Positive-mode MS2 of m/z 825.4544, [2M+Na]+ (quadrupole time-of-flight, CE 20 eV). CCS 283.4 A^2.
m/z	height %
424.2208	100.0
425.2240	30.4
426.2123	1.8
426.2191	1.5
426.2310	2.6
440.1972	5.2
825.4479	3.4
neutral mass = 401.2315
formula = C22H31N3O4
fragments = 424.2208 C22H31N3NaO4+
